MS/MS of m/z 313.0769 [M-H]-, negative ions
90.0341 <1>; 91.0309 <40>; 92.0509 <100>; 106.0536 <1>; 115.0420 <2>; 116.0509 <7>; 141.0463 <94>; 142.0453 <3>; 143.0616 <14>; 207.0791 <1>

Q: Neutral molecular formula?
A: C15H14N4O2S
Q: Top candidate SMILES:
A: c1cc(C)nc(NS(=O)(=O)c2cnn(-c3ccccc3)c2)c1
Q: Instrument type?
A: Bruker timsTOF Pro 2
Q: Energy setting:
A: 60 eV
Q: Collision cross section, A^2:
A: 174.9
